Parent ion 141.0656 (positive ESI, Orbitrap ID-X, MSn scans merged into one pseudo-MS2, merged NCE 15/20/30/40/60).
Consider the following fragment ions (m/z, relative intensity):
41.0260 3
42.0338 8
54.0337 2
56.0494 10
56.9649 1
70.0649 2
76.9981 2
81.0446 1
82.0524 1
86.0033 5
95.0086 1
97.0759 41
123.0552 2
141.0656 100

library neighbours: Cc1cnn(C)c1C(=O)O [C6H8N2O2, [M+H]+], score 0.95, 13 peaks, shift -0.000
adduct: [M+H]+
formula: C6H8N2O2
neutral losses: CO2 (carbon dioxide) to 97.0759
groups: carboxylic acid; pyrazole
smiles: Cc1cc(C(=O)O)n(C)n1
